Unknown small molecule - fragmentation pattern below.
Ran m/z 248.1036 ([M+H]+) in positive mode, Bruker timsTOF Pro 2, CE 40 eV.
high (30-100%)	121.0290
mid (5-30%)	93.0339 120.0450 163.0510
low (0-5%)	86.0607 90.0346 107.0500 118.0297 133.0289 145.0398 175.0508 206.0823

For [M+H]+ the neutral molecule weighs 248.1036 - 1.0073 = 247.0963.
Candidate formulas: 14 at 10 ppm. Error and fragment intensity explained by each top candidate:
C7H16F3N3OS -1.2 ppm, 89%
C9H14FN3O4 -2.1 ppm, 98%
C12H13N3O3 +2.6 ppm, 100%
C7H14ClN7O +6.0 ppm, 94%
Scoring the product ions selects C12H13N3O3 (mass error +2.6 ppm, RDBE 8).
MS2 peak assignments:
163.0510 C8H7N2O2+, loss of C4H7NO
120.0450 C7H6NO+, loss of C5H8N2O2
93.0339 C6H5O+, loss of C6H9N3O2
86.0607 C4H8NO+, loss of C8H6N2O2
Parts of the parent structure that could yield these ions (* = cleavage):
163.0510 *Oc1ccc(-c2nnco2)cc1
93.0339 *Oc1ccc(*)cc1
86.0607 *CC(=O)NCC
Correct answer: CCNC(=O)COc1ccc(-c2nnco2)cc1 with formula C12H13N3O3
